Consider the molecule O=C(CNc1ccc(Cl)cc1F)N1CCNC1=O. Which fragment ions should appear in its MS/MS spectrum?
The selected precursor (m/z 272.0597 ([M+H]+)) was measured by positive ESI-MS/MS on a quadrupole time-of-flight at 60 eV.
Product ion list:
strong (>30%): 87.056 [C3H7N2O+] 102.035 111.001 158.018 [C7H6ClFN+]
medium (5-30%): 74.016 75.024 95.030 [C6H4F+] 99.056 [C4H7N2O+] 122.041 [C7H5FN+] 123.048 [C7H6FN+] 127.051 [C5H7N2O2+] 129.999 [C6H4ClF+] 135.049 [C8H6FN+]
weak (<5%): 130.041 138.011 139.007
